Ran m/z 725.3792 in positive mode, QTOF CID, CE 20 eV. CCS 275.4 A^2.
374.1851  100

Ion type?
[2M+Na]+
Predicted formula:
C21H25N3O2
